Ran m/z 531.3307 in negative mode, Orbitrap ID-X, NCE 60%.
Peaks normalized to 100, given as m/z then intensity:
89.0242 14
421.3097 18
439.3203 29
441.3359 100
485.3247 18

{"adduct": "[M+HCOO]-", "neutral_mass": "486.3345", "neutral_losses": "CH2O2 (formic acid from the adduct) to 485.3247", "formula": "C30H46O5", "rdbe": "8", "np_class": "Terpenoids > Triterpenoids", "smiles": "C=C(C)C1CCC2(C(=O)O)CCC3(C(=O)O)C(CCC4C5(C)CCC(O)C(C)(C)C5CCC43C)C12"}
